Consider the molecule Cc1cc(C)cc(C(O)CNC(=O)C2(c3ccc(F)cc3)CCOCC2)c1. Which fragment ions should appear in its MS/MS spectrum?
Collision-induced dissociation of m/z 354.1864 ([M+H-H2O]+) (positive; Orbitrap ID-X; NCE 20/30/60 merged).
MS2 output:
intense (> 30 %): m/z 109.044 / 179.086
moderate (5–30 %): m/z 121.044 / 123.060 / 135.060 / 146.052 / 148.112 / 149.076 / 161.076 / 354.187
faint (≤ 5 %): m/z 103.054 / 129.069 / 151.055 / 151.091
